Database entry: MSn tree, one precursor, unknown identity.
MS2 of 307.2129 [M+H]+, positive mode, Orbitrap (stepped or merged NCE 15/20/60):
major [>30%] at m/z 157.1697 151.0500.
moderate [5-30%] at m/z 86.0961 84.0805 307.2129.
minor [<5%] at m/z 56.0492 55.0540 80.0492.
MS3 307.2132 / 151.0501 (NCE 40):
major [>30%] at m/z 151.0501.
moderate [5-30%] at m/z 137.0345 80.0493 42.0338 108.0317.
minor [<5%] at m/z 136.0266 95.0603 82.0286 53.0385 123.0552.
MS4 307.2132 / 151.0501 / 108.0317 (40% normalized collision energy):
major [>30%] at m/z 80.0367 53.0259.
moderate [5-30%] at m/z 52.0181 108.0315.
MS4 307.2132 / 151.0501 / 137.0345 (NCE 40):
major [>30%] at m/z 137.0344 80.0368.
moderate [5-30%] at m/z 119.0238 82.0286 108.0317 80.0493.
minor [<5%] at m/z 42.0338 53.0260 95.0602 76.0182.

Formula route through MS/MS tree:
C16H27N4O2+, minus C9H20N2 gives C7H7N2O2+, minus C2H3O gives C5H4N2O+
C16H27N4O2+, minus C9H20N2 gives C7H7N2O2+, minus CH2 gives C6H5N2O2+
From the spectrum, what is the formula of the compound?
C16H26N4O2
Connectivity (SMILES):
CCN(CC)CC1CCN(C(=O)Nc2ccn(C)c(=O)c2)C1
